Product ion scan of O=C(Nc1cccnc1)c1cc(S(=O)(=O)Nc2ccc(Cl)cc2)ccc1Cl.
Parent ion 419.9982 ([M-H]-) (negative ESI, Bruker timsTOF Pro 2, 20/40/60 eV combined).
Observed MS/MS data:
mz,intensity
125.0040,6
126.0119,5
150.0120,6
263.9899,100
419.9993,66
CCS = 189.4
